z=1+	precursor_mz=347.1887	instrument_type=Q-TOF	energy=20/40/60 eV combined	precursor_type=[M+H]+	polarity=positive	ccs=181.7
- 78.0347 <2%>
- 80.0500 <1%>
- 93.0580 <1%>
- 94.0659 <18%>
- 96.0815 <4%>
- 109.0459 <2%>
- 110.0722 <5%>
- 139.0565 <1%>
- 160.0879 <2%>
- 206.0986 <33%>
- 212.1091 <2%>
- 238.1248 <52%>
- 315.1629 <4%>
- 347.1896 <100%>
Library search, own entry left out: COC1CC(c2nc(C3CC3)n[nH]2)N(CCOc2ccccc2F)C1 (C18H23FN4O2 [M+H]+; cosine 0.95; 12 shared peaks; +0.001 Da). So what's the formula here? C18H23FN4O2. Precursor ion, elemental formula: C18H24FN4O2+. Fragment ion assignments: 315.1629 C17H20FN4O+, 238.1248 C13H17FNO2+, 206.0986 C12H13FNO+, 96.0815 C6H10N+. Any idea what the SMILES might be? COC1CC(c2nc(C3CC3)n[nH]2)N(CCOc2ccc(F)cc2)C1. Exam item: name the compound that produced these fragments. 3-cyclopropyl-5-[(2S,4R)-1-[2-(4-fluorophenoxy)ethyl]-4-methoxypyrrolidin-2-yl]-1H-1,2,4-triazole.
